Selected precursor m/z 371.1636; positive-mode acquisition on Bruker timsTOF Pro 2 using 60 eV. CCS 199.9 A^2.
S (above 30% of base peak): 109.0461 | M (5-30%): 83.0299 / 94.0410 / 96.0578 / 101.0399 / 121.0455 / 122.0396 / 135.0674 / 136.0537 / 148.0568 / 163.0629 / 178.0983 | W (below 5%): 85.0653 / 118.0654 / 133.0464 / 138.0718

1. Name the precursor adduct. [M+H]+
2. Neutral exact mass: 370.1554
3. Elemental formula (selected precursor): C18H20FN6O2+
4. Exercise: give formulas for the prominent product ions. 118.0654 C8H8N+, 109.0461 C7H6F+, 85.0653 C5H9O+
5. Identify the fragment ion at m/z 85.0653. C5H9O+
6. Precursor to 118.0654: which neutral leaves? C10H12FN5O2
7. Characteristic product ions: 109.0461 = fluorobenzyl
8. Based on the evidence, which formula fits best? C18H19FN6O2
9. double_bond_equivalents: 12
10. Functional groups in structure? amide, benzene ring, pyrazole, aryl fluoride
11. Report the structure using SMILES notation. O=C(Nc1cnn(CC2CCCO2)c1)c1cn(Cc2cccc(F)c2)nn1
